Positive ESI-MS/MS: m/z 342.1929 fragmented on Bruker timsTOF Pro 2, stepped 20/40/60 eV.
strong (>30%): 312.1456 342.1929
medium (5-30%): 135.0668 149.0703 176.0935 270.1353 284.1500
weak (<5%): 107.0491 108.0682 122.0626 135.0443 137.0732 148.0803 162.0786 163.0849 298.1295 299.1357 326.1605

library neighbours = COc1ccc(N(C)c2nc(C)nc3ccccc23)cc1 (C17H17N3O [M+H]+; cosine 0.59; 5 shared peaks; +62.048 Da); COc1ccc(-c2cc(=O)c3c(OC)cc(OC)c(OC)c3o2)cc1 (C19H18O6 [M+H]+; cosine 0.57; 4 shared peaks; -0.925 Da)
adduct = [M+H]+
candidate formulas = C18H23N5O2 (+1.3 ppm), C13H24ClN9 (+3.8 ppm), C17H27NO6 (+5.2 ppm), C12H28ClN5O4 (+7.7 ppm); 32 CHNOPSFCl formulas within 10 ppm
formula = C18H23N5O2
fragments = 312.1456 C16H18N5O2+, 176.0935 C8H10N5+, 135.0668 C6H7N4+
smiles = CCOc1cc(CCCNc2ccc3nnc(C)n3n2)ccc1OC
